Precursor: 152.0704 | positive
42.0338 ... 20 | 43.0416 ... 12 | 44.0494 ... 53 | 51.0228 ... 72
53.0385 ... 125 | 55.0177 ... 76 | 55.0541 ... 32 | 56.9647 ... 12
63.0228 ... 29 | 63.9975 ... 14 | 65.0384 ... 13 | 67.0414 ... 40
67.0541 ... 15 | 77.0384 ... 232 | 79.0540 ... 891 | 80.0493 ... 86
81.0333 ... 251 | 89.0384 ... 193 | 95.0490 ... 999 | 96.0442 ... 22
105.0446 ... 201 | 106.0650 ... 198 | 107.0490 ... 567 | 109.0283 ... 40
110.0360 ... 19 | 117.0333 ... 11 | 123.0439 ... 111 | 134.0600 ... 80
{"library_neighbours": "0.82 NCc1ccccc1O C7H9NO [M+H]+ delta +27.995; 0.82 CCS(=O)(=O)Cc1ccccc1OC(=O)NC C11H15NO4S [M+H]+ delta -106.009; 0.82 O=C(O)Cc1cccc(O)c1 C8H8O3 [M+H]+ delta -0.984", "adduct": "[M+H-H2O]+", "candidate_formulas": "C6H13F2NS (+0.1 ppm), C8H11NO3 (-1.2 ppm)", "formula": "C8H11NO3", "class": "Benzenoids > Phenols > Benzenediols", "groups": "phenol, alcohol, primary amine, benzene ring", "smiles": "c1(O)ccc(C(O)CN)cc1O", "name": "norepinephrine", "instrument": "Orbitrap ID-X", "collision_energy": "NCE 60"}
